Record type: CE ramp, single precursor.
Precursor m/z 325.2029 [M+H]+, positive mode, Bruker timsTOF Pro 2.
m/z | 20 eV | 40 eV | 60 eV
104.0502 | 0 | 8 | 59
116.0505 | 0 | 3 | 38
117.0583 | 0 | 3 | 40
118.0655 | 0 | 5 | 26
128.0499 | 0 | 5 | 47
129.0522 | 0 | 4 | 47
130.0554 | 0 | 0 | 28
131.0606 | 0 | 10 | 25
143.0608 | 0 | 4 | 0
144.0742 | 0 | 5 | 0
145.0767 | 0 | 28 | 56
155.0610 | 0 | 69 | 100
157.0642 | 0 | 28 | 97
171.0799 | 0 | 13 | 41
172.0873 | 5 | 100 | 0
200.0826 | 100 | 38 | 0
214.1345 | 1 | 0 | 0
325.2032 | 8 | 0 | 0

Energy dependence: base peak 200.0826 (C11H10N3O+) at low CE -> 155.0610 (C10H7N2+) at high CE.
Formula	C19H24N4O
Smiles	Cn1cc(Nc2cccc(C(=O)N(C3CCCC3)C3CC3)c2)cn1
